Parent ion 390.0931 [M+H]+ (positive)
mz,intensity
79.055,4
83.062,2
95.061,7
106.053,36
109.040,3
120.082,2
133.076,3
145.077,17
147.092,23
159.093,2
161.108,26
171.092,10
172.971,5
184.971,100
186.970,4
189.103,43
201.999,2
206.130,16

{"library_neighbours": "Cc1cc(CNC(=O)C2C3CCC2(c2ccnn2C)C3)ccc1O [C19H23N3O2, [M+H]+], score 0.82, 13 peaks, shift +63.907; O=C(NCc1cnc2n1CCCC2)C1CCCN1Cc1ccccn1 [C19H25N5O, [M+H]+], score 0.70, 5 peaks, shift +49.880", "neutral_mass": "389.0851", "formula": "C17H20BrN5O", "smiles": "Cn1nccc1C12CCC(C1)C2C(=O)NCc1cc(Br)cnc1N", "instrument": "Bruker timsTOF Pro 2", "collision_energy": "40 eV", "ccs": "186.2"}
